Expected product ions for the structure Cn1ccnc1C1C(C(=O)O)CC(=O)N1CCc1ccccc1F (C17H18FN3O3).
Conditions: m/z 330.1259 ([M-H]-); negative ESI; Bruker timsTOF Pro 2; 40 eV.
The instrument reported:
msms <- data.frame(m_z = c(80.038, 80.040, 81.047, 82.031, 93.047, 105.046, 106.054, 109.047, 116.051, 118.065, 121.078, 133.041, 147.055, 147.060, 164.084, 164.089),
  RelativeIntensity = c(17, 2, 48, 38, 5, 3, 100, 7, 6, 3, 59, 3, 5, 3, 14, 3))
CCS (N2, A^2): 174.2
